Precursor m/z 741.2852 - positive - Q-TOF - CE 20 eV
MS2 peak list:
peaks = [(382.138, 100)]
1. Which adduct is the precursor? [2M+Na]+
2. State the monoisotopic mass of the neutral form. 359.1481
3. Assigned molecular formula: C18H21N3O5
4. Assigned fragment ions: 382.138 C18H21N3NaO5+
